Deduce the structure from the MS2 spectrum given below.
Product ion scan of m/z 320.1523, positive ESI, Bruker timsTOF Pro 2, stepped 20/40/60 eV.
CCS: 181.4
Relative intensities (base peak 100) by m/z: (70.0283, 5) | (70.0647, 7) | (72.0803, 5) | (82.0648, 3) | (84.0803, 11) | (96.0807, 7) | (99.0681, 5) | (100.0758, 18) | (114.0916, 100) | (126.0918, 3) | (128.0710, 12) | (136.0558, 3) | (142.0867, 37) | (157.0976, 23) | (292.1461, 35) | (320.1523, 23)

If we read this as [M+H]+, the neutral should be 320.1523 - 1.0073 = 319.1450 Da.
Neutral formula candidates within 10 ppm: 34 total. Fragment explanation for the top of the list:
C15H18FN5O2 +1.8 ppm, 100%
C12H19F2N5O3 -1.8 ppm, 100%
C13H23FN3O3P -3.4 ppm, 100%
C15H21N5OS -5.2 ppm, 100%
C10H21N7O3S +7.4 ppm, 100%
The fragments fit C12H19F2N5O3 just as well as C15H18FN5O2, but the true formula is C15H18FN5O2 (+1.8 ppm, RDBE 9).
Fragment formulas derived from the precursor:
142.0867 C7H12NO2+, loss of C8H7FN4
128.0710 C6H10NO2+, loss of C9H9FN4
114.0916 C6H12NO+, loss of C9H7FN4O
100.0758 C5H10NO+, loss of C10H9FN4O; methylene-morpholinium
96.0807 C6H10N+, loss of C9H9FN4O2
84.0803 C5H10N+, loss of C10H9FN4O2
72.0803 C4H10N+, loss of C11H9FN4O2
70.0647 C4H8N+, loss of C11H11FN4O2
70.0283 C3H4NO+, loss of C12H15FN4O
Answer: C15H18FN5O2, Cc1cc(-c2nnn(CC(=O)N3CCOC(C)C3)n2)ccc1F
